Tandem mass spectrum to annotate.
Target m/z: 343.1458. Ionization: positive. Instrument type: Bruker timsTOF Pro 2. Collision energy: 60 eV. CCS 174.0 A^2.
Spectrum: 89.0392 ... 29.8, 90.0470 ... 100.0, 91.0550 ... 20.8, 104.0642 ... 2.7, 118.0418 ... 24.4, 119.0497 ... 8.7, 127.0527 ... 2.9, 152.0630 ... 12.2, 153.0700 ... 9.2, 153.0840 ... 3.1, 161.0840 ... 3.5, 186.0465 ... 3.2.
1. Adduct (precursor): [M+H]+
2. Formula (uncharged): C19H19FN2O3
3. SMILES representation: O=C1CCN(C(=O)c2cccc(COc3cccc(F)c3)c2)CCN1
